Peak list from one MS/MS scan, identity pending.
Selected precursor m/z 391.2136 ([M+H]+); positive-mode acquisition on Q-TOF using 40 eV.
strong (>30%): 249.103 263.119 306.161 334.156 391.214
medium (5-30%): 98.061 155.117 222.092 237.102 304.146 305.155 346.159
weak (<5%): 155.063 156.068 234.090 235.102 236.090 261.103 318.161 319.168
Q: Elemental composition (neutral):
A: C23H26N4O2
Q: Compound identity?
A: 2-(dimethylamino)-1-[4-(6-phenoxyquinolin-4-yl)piperazin-1-yl]ethan-1-one
Q: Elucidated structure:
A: c1ccccc1Oc1ccc2nccc(N3CCN(C(=O)CN(C)C)CC3)c2c1
